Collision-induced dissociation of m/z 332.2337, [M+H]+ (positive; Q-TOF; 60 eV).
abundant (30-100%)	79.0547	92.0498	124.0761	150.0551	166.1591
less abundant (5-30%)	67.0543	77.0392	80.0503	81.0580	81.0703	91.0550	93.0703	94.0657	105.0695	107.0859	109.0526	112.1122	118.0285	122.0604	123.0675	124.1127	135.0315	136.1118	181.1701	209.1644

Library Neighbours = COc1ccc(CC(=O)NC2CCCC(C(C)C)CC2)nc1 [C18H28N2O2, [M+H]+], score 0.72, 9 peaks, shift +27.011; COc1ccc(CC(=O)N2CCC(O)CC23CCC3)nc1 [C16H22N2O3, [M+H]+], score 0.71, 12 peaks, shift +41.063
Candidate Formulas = C19H29N3O2 (+1.3 ppm), C9H27F2N9O2 (+2.6 ppm), C17H34NO3P (-3.6 ppm), C14H30ClN7 (+3.9 ppm); 13 CHNOPSFCl formulas within 10 ppm
Formula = C19H29N3O2
Fragments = 166.1591 C11H20N+, 150.0551 C8H8NO2+, 124.0761 C7H10NO+, 109.0526 C6H7NO+, 92.0498 C6H6N+, 91.0550 C7H7+, 79.0547 C6H7+, 77.0392 C6H5+
Groups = amide; methoxy; tertiary amine; pyridine; piperidine
Smiles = COc1ccc(CC(=O)NC2CCC3(CC2)CCN(C)CC3)nc1
